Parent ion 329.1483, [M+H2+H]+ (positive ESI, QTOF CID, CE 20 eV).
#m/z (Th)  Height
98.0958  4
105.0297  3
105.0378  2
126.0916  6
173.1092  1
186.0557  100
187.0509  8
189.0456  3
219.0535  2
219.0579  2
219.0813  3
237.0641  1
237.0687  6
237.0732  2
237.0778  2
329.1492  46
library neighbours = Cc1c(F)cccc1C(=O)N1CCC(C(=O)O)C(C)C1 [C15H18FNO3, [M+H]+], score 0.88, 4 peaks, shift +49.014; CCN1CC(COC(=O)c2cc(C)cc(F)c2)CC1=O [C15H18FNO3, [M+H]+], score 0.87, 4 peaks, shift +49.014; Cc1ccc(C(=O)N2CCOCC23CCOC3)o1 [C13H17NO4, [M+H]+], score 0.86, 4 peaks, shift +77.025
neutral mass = 326.1242
formula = C16H17F3N2O2
fragments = 186.0557 C11H8NO2+
groups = amide, nitrile, benzene ring, trifluoromethyl
smiles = N#CCCN(CCC(F)(F)F)C(=O)C1CCOc2ccccc21
